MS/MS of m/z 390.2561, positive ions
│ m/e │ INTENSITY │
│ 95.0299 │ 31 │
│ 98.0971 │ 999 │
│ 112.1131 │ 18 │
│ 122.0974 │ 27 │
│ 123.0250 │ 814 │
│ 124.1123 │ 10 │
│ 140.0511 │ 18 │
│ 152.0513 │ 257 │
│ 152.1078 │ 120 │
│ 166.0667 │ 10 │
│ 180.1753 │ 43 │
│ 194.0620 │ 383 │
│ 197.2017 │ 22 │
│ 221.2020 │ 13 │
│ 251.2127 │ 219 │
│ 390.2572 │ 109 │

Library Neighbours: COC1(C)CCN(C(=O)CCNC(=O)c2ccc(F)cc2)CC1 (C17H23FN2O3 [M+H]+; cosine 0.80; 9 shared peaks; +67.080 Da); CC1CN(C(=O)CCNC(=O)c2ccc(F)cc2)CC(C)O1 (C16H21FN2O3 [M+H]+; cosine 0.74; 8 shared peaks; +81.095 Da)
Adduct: [M+H]+
Neutral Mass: 389.2479
Candidate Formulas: C17H35F4N3S (+0.1 ppm), C13H34F2N7O2P (+2.2 ppm), C22H32FN3O2 (+2.5 ppm); 33 CHNOPSFCl formulas within 10 ppm
Formula: C22H32FN3O2
Precursor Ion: C22H33FN3O2+
Fragments: 194.0620 C10H9FNO2+, 123.0250 C7H4FO+, 98.0971 C6H12N+
Smiles: O=C(NCCC(=O)N1CCC(CN2CCCCCC2)CC1)c1ccc(F)cc1
Instrument: Bruker timsTOF Pro 2
Collision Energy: 40 eV
Ccs: 188.0
